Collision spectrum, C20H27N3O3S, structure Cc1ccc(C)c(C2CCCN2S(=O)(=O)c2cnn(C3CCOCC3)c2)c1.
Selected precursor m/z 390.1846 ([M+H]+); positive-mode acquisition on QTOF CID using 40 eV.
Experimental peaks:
tall [>30%]: 130.992 [C3H3N2O2S+] 159.118 [C12H15+] 200.050 215.049
medium [5-30%]: 70.065 [C4H8N+] 85.065 [C5H9O+] 105.070 [C8H9+] 119.086 [C9H11+] 131.086 [C10H11+] 144.094 [C11H12+] 284.107
CCS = 188.8
